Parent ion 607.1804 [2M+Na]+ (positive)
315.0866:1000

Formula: C16H12N4O2
Instrument: Bruker timsTOF Pro 2
Collision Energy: 20 eV
Ccs: 241.3
